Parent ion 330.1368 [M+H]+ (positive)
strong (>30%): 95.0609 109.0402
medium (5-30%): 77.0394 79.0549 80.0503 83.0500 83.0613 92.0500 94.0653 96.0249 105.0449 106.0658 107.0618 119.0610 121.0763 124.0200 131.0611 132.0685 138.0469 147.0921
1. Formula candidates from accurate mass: C18H20ClN3O (+0.1 ppm), C16H16FN5O2 (+2.2 ppm), C15H20FNO6 (+6.3 ppm), C9H21FN5O5P (+9.4 ppm); 45 CHNOPSFCl formulas within 10 ppm
2. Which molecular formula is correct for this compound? C16H16FN5O2
3. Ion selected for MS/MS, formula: C16H17FN5O2+
4. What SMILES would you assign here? n1(C)cc(C2OCCCC2c2nnc(-c3ccncc3F)o2)cn1
5. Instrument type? Bruker timsTOF Pro 2
6. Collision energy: 60 eV
7. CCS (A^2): 182.8
